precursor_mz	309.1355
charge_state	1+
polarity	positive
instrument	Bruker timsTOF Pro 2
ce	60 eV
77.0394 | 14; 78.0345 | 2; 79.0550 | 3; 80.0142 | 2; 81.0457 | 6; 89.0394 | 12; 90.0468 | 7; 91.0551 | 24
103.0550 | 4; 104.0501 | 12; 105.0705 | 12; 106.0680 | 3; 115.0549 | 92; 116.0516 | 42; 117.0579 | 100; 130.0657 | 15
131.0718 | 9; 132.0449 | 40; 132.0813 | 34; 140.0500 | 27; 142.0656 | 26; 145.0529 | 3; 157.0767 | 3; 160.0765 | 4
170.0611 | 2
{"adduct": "[M+H]+", "neutral_mass": "308.1273", "precursor_ion": "C17H17N4O2+", "fragments": "132.0813 C9H10N+; 132.0449 C8H6NO+; 117.0579 C8H7N+; 116.0516 C8H6N+; 115.0549 C9H7+", "diagnostic_ions": "91.0551 = benzyl/tropylium, 77.0394 = phenyl", "formula": "C17H16N4O2", "rdbe": "12", "groups": "amide, benzene ring, pyrazole", "smiles": "c1ccn(Cc2cc(C(=O)N3c4ccccc4CC3C)no2)n1"}
